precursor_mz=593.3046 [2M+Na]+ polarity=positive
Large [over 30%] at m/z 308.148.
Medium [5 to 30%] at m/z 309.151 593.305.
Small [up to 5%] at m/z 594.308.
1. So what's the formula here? C14H23NO5
2. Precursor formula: C28H46N2NaO10+
3. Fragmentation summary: 308.148 C14H23NNaO5+
4. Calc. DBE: 4
5. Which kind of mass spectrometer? Bruker timsTOF Pro 2
6. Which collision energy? 20 eV
7. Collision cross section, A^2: 226.0
